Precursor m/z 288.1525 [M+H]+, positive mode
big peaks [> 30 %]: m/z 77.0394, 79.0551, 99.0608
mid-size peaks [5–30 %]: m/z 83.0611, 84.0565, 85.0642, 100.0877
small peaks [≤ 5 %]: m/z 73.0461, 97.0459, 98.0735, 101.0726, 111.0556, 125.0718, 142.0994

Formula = C13H19F2N3O2
Groups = amide
Smiles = Cc1nc(CCN(C)C(=O)C2CCCC(F)(F)C2)no1
Instrument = Bruker timsTOF Pro 2
Collision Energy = 60 eV
Ccs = 164.7
